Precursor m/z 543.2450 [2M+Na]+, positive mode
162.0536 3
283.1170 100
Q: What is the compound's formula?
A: C13H16N4O2
Q: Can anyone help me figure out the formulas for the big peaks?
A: 283.1170 C13H16N4NaO2+
Q: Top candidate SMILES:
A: n1c(NC(=O)COc2ccc(CC)cc2)n[nH]c1C
Q: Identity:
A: 2-(4-ethylphenoxy)-N-(5-methyl-1H-1,2,4-triazol-3-yl)acetamide
Q: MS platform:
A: Bruker timsTOF Pro 2
Q: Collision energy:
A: stepped 20/40/60 eV
Q: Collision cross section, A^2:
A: 254.1
